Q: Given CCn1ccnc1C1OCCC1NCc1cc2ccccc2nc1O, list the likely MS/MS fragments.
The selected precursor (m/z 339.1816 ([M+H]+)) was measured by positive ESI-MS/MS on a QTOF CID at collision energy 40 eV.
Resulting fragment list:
• 158.0609 | 100 (C10H8NO+)
• 162.1033 | 20 (C9H12N3+)
• 130.0662 | 20 (C9H8N+)
• 164.1192 | 17 (C9H14N3+)
• 165.1029 | 12 (C9H13N2O+)
• 137.1082 | 7 (C8H13N2+)
• 137.0720 | 7 (C7H9N2O+)
Ion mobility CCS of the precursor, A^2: 179.3
